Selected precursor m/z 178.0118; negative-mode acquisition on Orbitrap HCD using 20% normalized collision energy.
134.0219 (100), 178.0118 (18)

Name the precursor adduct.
[M-H]-
Which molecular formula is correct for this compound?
C6H4F3NO2
Assign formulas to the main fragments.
134.0219 C5H3F3N-
DBE:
4
Top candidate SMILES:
O=C(O)c1c[nH]c(C(F)(F)F)c1
